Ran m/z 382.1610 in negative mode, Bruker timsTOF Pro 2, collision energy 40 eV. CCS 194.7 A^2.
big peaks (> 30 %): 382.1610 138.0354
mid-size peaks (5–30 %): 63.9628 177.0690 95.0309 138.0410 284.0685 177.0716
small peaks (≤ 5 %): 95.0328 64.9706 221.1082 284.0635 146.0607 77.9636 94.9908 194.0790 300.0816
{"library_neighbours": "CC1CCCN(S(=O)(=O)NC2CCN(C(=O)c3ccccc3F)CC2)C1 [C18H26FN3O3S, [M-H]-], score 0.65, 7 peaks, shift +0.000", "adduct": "[M-H]-", "formula": "C18H26FN3O3S", "fragments": "177.0716 C11H10FO-, 146.0607 C9H8NO-, 95.0309 C6H4F-, 64.9706 HO2S-, 63.9628 O2S-", "groups": "amide; sulfonamide; benzene ring; piperidine; aryl fluoride", "smiles": "C(=O)(c1ccccc1F)N1CCC(NS(=O)(=O)N2CCCCC2C)CC1"}
